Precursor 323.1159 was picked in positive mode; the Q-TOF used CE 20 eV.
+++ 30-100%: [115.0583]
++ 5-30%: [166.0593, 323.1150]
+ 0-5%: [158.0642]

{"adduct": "[M+H]+", "formula": "C12H17F3N4OS", "precursor_ion": "C12H18F3N4OS+", "smiles": "c1nn(CC(F)(F)F)cc1NC(=O)NCC1(C)CCCS1", "name": "3-[(2-methylthiolan-2-yl)methyl]-1-[1-(2,2,2-trifluoroethyl)-1H-pyrazol-4-yl]urea"}
